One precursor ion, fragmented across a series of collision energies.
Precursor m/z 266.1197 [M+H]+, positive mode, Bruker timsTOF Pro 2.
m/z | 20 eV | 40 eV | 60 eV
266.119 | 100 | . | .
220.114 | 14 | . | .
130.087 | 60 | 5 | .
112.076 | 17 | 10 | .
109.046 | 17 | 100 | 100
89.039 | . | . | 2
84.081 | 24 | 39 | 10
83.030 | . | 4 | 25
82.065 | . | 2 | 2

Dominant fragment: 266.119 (C14H17FNO3+) at low energy, 109.046 (C7H6F+) at high energy.
fragments: 220.114 C13H15FNO+, 130.087 C6H12NO2+, 112.076 C6H10NO+, 109.046 C7H6F+, 84.081 C5H10N+
formula: C14H16FNO3
smiles: CC1(C(=O)O)CCN(C(=O)Cc2ccc(F)cc2)C1
name: 1-[2-(4-fluorophenyl)acetyl]-3-methylpyrrolidine-3-carboxylic acid
